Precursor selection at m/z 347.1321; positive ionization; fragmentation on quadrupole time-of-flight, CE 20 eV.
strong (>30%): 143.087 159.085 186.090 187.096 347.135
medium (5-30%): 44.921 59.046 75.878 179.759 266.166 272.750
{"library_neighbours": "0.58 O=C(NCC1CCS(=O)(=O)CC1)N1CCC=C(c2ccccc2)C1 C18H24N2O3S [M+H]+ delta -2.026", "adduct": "[M+H]+", "neutral_mass": "346.1241", "formula": "C17H16F2N4O2", "smiles": "c1(-c2nc(C3(c4ccccc4)CCOCC3)no2)ccnn1C(F)F"}
